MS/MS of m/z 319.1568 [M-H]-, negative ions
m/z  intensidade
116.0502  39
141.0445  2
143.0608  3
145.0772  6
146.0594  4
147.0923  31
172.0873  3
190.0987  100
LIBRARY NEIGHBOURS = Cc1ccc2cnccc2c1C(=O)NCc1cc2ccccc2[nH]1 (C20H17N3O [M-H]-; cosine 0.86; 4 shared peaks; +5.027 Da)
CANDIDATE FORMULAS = C19H20N4O (+1.1 ppm), C18H24O5 (+5.3 ppm), C19H25FOS (+9.6 ppm), C16H30ClO2P (-9.7 ppm); 31 CHNOPSFCl formulas within 10 ppm
FORMULA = C19H20N4O
FRAGMENTS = 190.0987 C10H12N3O-, 147.0923 C9H11N2-, 146.0594 C9H8NO-, 145.0772 C9H9N2-, 116.0502 C8H6N-
SMILES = O=C(NCc1cc2ccccc2[nH]1)c1ccc(NCC2CC2)nc1
INSTRUMENT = Bruker timsTOF Pro 2
COLLISION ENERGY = 40 eV
CCS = 191.7
